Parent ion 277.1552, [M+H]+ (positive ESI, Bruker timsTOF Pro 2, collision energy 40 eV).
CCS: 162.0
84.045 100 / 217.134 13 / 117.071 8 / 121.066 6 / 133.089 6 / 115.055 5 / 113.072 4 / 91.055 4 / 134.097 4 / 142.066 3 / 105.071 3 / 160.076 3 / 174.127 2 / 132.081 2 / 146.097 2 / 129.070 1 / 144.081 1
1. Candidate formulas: C15H20N2O3 (+1.9 ppm), C13H22F2N2S (+2.7 ppm), C10H21ClN6O (+5.0 ppm), C15H20F4 (-7.9 ppm); 13 CHNOPSFCl formulas within 10 ppm
2. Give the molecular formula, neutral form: C15H20N2O3
3. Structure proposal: COC(=O)C(C)(CNC(=O)N1CCC1)c1ccccc1
